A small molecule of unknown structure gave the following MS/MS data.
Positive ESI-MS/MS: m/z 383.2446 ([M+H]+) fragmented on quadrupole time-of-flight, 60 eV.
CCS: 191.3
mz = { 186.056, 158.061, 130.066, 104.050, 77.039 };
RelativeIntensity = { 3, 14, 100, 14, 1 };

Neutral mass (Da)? 382.2369. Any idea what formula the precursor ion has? C22H31N4O2+. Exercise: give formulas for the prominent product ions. 158.061 C10H8NO+, 130.066 C9H8N+, 104.050 C7H6N+. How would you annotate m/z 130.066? C9H8N+. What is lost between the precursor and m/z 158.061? C12H23N3O. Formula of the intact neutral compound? C22H30N4O2. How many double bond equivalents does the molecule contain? 10. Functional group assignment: amide, tertiary amine, benzene ring, piperidine, piperazine. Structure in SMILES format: Cc1nc(-c2ccccc2)oc1C(=O)N1CCC(CN2CCN(C)CC2)CC1.
